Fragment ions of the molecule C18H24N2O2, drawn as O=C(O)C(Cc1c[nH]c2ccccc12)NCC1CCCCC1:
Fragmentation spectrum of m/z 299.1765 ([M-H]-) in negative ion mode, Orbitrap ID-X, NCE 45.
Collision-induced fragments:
MAJOR, > 30 % at m/z 116.050 [C8H6N-]; 170.118 [C9H16NO2-].
MODERATE, 5–30 % at m/z 142.066 [C10H8N-]; 152.107 [C9H14NO-].
MINOR, ≤ 5 % at m/z 72.009 [C2H2NO2-]; 299.176 [C18H23N2O2-].
